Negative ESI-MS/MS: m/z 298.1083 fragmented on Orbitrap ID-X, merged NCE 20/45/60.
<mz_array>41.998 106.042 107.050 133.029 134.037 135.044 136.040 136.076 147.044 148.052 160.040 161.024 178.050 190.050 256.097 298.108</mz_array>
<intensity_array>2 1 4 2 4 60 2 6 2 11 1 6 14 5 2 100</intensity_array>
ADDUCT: [M-H]-
FORMULA: C17H17NO4
SMILES: O=C(C=Cc1ccc(O)c(O)c1)NCCc1ccc(O)cc1
NAME: n-trans-caffeoyltyramine
REPORTED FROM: Lycium chinense, Limoniastrum guyonianum, Ceratostigma willmottianum, Annona montana and others
